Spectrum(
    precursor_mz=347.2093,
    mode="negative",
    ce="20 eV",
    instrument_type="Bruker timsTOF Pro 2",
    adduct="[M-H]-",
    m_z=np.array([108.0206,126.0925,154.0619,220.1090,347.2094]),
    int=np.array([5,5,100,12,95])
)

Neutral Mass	348.2161
Precursor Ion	C18H27N4O3-
Fragments	220.1090 C11H14N3O2-, 154.0619 C6H8N3O2-, 108.0206 C4H2N3O-
Formula	C18H28N4O3
Rdbe	7
Groups	ester, amide, piperidine, pyrazole
Smiles	CCOC(=O)c1c[nH]n(C2CCN(C(=O)C3CCCCC3)CC2)c1=N
